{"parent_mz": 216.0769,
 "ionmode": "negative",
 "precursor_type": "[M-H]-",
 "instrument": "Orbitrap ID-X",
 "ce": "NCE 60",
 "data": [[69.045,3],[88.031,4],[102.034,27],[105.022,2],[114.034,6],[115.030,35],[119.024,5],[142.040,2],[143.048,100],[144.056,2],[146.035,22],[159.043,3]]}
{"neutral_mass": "217.0851", "candidate_formulas": "C6H12ClN7 (-0.4 ppm), C6H11F4N3O (+1.6 ppm), C11H11N3O2 (-4.4 ppm); 4 CHNOPSFCl formulas within 5 ppm", "formula": "C11H11N3O2", "precursor_ion": "C11H10N3O2-", "smiles": "CCn1cnnc1-c1ccc(C(=O)O)cc1", "name": "4-(4-ethyl-4H-1,2,4-triazol-3-yl)benzoic acid"}
